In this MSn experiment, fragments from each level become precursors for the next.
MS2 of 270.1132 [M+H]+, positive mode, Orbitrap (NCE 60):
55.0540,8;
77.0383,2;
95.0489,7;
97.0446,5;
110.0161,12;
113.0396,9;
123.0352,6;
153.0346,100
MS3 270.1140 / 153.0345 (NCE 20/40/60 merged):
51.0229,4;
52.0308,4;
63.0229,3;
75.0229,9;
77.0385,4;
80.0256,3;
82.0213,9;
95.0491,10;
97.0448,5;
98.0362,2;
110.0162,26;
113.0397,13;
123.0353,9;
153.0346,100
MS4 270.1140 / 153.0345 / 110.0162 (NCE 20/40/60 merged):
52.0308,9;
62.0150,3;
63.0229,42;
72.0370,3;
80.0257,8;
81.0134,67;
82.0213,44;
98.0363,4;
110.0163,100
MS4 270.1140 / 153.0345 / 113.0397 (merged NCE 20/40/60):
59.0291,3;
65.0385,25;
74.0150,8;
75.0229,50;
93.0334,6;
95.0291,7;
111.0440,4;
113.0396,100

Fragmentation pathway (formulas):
C13H17FNO4+, minus C5H11NO2 gives C8H6FO2+, minus C2H3O gives C6H3FO+
C13H17FNO4+, minus C5H11NO2 gives C8H6FO2+, minus C2O gives C6H6FO+
Q: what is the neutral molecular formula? C13H16FNO4. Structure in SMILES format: COc1ccc(C(=O)NC(C)C(C)C(=O)O)c(F)c1.
